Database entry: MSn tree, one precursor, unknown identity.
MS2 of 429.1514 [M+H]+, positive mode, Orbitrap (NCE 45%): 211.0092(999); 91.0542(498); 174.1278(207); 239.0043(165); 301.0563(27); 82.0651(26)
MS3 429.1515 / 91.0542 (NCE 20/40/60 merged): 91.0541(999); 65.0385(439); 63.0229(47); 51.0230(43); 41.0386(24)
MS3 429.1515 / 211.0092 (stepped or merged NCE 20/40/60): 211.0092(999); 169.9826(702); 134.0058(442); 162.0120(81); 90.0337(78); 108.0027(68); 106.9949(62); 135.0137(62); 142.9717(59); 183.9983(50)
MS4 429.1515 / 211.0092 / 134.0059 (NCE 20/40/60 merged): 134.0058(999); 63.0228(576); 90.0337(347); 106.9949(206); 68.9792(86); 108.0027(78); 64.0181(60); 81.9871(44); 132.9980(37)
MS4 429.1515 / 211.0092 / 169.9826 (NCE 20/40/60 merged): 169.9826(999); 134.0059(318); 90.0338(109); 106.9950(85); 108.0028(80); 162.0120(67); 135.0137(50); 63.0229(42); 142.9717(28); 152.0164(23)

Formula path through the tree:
C22H26ClN4OS+, minus C15H19ClN4OS gives C7H7+
C22H26ClN4OS+, minus C13H18N2O gives C9H8ClN2S+, minus C2H4ClN gives C7H4NS+
C22H26ClN4OS+, minus C13H18N2O gives C9H8ClN2S+, minus C2H3N gives C7H5ClNS+
Which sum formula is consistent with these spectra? C22H25ClN4OS
What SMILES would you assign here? CN(CC(=O)NC1CCN(Cc2ccccc2)CC1)c1nc2c(Cl)cccc2s1
